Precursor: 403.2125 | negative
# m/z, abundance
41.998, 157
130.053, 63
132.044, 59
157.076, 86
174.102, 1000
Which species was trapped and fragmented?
[M-H]-
Mass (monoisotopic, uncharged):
404.2212
What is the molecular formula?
C24H28N4O2
What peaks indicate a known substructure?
41.998 = cyanate
Substructures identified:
amide, lactam, benzene ring, imidazole
Proposed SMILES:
CC(C)CC(C(=O)NCCCc1nc2ccccc2[nH]1)N1Cc2ccccc2C1=O
Instrument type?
Orbitrap ID-X
CE:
60% (normalized)
